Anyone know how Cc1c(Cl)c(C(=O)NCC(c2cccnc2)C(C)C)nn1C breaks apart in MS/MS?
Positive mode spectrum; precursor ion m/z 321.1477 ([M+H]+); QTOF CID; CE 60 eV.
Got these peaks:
157.017	100
120.081	17
132.082	13
87.995	8
106.066	7
92.050	6
148.113	4
118.066	4
